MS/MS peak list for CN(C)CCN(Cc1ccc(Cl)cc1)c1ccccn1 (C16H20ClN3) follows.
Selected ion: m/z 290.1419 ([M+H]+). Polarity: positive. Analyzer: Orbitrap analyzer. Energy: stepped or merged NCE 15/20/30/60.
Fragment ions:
strong (>30%): 245.084 125.015 119.060
medium (5-30%): 120.068 290.142
weak (<5%): 72.081
